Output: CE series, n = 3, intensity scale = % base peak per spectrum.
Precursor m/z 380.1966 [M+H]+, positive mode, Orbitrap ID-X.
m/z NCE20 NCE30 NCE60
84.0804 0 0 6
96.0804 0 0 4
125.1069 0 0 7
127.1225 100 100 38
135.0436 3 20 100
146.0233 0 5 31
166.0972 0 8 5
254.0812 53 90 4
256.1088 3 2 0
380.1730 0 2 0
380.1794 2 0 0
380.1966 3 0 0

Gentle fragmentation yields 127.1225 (C7H15N2+) as the main ion, while stronger fragmentation makes 135.0436 (C8H7O2+) the main ion.
- Which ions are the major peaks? 254.0812 C15H12NO3+, 146.0233 C8H4NO2+, 135.0436 C8H7O2+, 127.1225 C7H15N2+
- Formula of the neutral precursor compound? C22H25N3O3
- Proposed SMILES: COc1ccc(C(=O)Nc2ccccc2C(=O)N2CCN3CCCC3C2)cc1
